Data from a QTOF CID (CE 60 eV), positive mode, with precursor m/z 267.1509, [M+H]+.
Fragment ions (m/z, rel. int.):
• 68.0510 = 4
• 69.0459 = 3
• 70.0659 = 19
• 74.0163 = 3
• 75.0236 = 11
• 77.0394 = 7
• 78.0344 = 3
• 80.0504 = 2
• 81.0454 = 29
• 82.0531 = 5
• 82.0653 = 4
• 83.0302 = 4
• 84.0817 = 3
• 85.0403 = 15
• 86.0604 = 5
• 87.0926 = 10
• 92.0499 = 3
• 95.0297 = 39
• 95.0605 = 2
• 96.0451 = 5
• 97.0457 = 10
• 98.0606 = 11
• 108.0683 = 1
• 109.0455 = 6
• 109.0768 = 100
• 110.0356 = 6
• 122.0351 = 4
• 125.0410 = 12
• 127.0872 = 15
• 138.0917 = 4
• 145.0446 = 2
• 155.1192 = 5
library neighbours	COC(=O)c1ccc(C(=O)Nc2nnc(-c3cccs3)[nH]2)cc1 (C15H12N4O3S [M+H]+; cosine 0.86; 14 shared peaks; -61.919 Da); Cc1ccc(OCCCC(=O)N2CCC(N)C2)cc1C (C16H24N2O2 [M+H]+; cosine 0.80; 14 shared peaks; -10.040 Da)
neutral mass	266.1431
candidate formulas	C7H19FN8S (-0.4 ppm), C14H19FN2O2 (+2.1 ppm), C11H20F2N2O3 (-2.2 ppm), C13H24ClFO2 (-4.7 ppm); 12 CHNOPSFCl formulas within 10 ppm
formula	C14H19FN2O2
diagnostic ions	109.0455 = fluorobenzyl; 70.0659 = pyrrolinium (proline/pyrrolidine immonium)
smiles	NC1CCN(C(=O)CCCOc2ccc(F)cc2)C1
